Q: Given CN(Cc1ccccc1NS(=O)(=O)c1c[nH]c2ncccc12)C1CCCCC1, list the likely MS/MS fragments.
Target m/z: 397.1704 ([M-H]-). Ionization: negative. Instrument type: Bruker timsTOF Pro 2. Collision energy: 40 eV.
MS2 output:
{"peaks": [[116.0373, 39, "C7H4N2-"], [117.0455, 100, "C7H5N2-"], [132.0324, 28], [180.0002, 39, "C7H4N2O2S-"], [218.0723, 22], [220.0877, 18]]}
CCS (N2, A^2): 188.5
